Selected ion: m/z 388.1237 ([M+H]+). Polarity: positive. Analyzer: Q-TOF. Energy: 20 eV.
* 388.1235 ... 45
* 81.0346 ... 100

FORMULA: C21H17N5OS
PRECURSOR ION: C21H18N5OS+
FRAGMENTS: 81.0346 C5H5O+
SMILES: Cc1ccc(CSc2nnc(-c3ccccn3)n2Cc2ccco2)cc1C#N
NAME: 5-[({4-[(furan-2-yl)methyl]-5-(pyridin-2-yl)-4H-1,2,4-triazol-3-yl}sulfanyl)methyl]-2-methylbenzonitrile
